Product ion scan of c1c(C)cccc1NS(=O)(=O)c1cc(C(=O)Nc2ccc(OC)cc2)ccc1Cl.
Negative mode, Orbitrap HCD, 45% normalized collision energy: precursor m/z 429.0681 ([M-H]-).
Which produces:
106.0655; I=1000 "C7H8N-"
134.0239; I=254 "C7H4NO2-"
154.0054; I=175
170.0272; I=448 "C7H8NO2S-"
179.0730; I=272
180.0809; I=484 "C13H10N-"
211.0626; I=129
243.0347; I=657
244.0158; I=672 "C13H7ClNO2-"
244.0430; I=253 "C13H10NO2S-"
259.0395; I=509
262.0264; I=183
307.9784; I=133 "C13H7ClNO4S-"
314.1047; I=187
350.0815; I=365
365.1050; I=163
378.0668; I=265 "C20H14N2O4S-"
393.0905; I=149 "C21H17N2O4S-"
414.0436; I=301 "C20H15ClN2O4S-"
429.0666; I=242 "C21H18ClN2O4S-"
